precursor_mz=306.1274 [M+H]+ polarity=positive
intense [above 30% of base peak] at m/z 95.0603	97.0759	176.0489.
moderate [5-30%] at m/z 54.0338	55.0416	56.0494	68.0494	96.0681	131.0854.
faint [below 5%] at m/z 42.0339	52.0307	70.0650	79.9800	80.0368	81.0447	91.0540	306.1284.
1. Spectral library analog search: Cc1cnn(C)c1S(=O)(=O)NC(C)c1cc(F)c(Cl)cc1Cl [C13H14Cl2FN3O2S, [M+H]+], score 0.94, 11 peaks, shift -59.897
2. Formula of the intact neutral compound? C15H19N3O2S
3. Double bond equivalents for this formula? 8
4. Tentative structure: Cc1ccc2c(c1)CCC2NS(=O)(=O)c1c(C)cnn1C
5. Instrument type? Orbitrap ID-X, MSn scans merged into one pseudo-MS2
6. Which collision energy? NCE 15/20/40/60 merged
